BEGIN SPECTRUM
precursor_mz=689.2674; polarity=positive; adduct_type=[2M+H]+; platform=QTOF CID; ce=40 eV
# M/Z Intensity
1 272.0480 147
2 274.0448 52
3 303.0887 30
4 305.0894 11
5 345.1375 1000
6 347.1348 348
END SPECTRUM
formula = C19H21ClN2O2
fragments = 272.0480 C15H11ClNO2+
groups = amide, benzene ring, aryl chloride
smiles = O=C(c1cc(NC(=O)c2ccccc2Cl)ccc1C)N(C)C(C)C
